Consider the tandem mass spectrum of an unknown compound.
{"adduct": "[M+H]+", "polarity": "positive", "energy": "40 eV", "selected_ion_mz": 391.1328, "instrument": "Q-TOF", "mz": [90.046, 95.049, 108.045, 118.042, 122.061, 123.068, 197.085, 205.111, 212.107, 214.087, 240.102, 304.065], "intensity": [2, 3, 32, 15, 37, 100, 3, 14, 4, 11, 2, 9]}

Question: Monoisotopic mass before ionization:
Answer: 390.1249
Question: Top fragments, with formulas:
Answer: 123.068 C7H9NO+, 122.061 C7H8NO+, 108.045 C6H6NO+
Question: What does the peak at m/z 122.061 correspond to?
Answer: C7H8NO+
Question: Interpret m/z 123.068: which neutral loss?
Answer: C12H14NO4S
Question: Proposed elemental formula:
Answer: C19H22N2O5S
Question: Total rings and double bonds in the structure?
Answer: 10
Question: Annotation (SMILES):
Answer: COc1ccc(NS(=O)(=O)c2cc(C(=O)N3CCOCC3)ccc2C)cc1
Question: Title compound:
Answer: N-(4-methoxyphenyl)-2-methyl-5-(morpholine-4-carbonyl)benzene-1-sulfonamide
